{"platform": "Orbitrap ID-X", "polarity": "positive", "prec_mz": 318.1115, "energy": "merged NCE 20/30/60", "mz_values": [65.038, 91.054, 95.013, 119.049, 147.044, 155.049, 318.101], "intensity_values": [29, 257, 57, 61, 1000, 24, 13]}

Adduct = [M+H]+
Precursor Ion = C20H16NO3+
Formula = C20H15NO3
Smiles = O=C(NCc1ccc(-c2ccoc2)o1)c1cccc2ccccc12
Name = N-([2,3'-bifuran]-5-ylmethyl)-1-naphthamide
